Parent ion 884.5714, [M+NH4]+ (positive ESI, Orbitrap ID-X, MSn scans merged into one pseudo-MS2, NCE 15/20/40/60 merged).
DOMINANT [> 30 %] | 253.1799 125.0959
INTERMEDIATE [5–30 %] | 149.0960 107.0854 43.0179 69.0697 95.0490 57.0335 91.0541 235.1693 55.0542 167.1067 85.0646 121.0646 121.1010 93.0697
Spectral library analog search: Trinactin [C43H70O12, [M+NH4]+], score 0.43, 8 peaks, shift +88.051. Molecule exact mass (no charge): 866.5392. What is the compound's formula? C47H78O14. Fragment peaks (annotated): 253.1799 C15H25O3+; 149.0960 C10H13O+; 125.0959 C8H13O+; 95.0490 C6H7O+; 91.0541 C7H7+; 69.0697 C5H9+; 57.0335 C3H5O+; 43.0179 C2H3O+. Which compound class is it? Fatty Acyls / Fatty acids and conjugates. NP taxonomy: Polyketides > Polyethers > Polyether ionophores. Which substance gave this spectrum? Dianemycin. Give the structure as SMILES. COC1CCC(OC2CC(C3(C)CCC4(CC(O)C(C)C(C(C)C=C(C)C(=O)C(C)CC(C)C(=O)O)O4)O3)OC3(OC(C4OC(O)(CO)C(C)CC4C)CC3C)C2C)OC1C. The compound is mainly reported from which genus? Streptomyces.
